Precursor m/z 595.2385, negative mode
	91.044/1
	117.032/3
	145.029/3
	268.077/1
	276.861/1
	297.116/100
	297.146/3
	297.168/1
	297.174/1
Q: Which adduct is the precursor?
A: [2M-H]-
Q: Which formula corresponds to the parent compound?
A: C16H15FN4O
Q: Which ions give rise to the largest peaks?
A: 297.116 C16H14FN4O-
Q: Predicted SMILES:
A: CCN(Cc1cccc(F)c1)C(=O)c1cccc2nn[nH]c12
Q: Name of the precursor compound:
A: N-ethyl-N-[(3-fluorophenyl)methyl]-1H-1,2,3-benzotriazole-7-carboxamide
Q: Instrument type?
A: Bruker timsTOF Pro 2
Q: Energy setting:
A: 20/40/60 eV combined
